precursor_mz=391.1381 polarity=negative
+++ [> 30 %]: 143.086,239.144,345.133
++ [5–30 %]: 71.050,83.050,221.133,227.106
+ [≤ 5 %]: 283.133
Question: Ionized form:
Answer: [M+HCOO]-
Question: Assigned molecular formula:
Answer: C19H22O6
Question: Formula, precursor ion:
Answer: C20H23O8-
Question: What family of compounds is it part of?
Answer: Prenol lipids / Diterpenoids
Question: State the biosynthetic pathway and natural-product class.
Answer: Terpenoids > Diterpenoids > Gibberellins
Question: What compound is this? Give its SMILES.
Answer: C=C1CC23CC1(O)CCC2C12C=CC(O)C(C)(C(=O)O1)C2C3C(=O)O
Question: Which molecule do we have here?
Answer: Gibberellins
Question: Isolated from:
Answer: Prunus persica, Prunus davidiana, Prunus cerasus, Prunus avium and others
Question: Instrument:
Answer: Orbitrap ID-X, MSn scans merged into one pseudo-MS2
Question: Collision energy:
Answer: merged NCE 15/20/40/60
